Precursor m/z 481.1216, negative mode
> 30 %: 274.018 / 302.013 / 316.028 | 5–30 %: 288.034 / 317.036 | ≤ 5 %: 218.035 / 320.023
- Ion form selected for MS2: [M+Cl]-
- Possible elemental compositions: C22H24ClFN4O3 (+0.2 ppm), C14H26Cl2F2N8O2 (-0.4 ppm), C17H21F3N6O5 (-0.8 ppm), C20H29ClFN2O4P (-3.5 ppm); 126 CHNOPSFCl formulas within 5 ppm
- Write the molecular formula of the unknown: C22H24ClFN4O3
- Putative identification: Gefitinib
- Translate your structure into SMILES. COc1cc2ncnc(Nc3ccc(F)c(Cl)c3)c2cc1OCCCN1CCOCC1
- Instrument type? Orbitrap ID-X
- Collision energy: 60% (normalized)
